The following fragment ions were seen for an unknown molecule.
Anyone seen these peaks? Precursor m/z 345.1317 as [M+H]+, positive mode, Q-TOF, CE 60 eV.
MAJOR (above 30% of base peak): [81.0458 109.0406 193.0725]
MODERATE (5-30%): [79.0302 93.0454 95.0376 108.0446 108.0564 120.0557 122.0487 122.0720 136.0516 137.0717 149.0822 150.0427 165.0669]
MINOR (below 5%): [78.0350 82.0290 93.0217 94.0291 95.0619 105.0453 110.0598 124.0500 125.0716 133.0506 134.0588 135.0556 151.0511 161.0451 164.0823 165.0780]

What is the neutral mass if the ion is [M+H]+? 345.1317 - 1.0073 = 344.1244 Da.
79 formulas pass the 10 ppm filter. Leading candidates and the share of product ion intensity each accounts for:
C12H17FN6O5 -0.1 ppm, 100%
C13H21N4O5P -1.5 ppm, 100%
C14H21ClN4O4 -2.1 ppm, 100%
C15H16N6O4 +3.3 ppm, 100%
Parsimony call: C15H16N6O4 (+3.3 ppm, RDBE 11) beats C12H17FN6O5, which covers the fragments equally but needs more heteroatom kinds.
Fragments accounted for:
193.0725 C8H9N4O2+, loss of C7H8N2O2
165.0669 C8H9N2O2+, loss of C7H8N4O2
149.0822 C7H9N4+, loss of C8H8N2O4
137.0717 C7H9N2O+, loss of C8H8N4O3
109.0406 C5H5N2O+, loss of C10H12N4O3
93.0454 C5H5N2+, loss of C10H12N4O4
81.0458 C4H5N2+, loss of C11H12N4O4
The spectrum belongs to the C15H16N6O4 compound COc1cccc(NC(=O)Cn2cnc3c2c(=O)n(C)c(=O)n3C)n1.
